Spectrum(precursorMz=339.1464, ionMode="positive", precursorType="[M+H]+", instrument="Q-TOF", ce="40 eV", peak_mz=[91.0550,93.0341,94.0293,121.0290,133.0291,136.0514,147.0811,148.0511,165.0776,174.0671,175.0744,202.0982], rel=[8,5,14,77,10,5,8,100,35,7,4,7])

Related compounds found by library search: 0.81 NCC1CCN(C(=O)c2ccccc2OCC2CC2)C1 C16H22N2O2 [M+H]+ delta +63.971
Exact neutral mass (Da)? 338.1379
Formulas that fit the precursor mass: C15H25ClF2N2S (-1.1 ppm), C18H18N4O3 (+3.6 ppm), C15H28ClO4P (-6.7 ppm), C12H23FN4O4S (-9.7 ppm); 51 CHNOPSFCl formulas within 10 ppm
Molecular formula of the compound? C18H18N4O3
Product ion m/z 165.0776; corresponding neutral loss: C11H10O2
Top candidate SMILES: O=C(NCc1nc(-c2ccco2)n[nH]1)c1ccccc1OCC1CC1
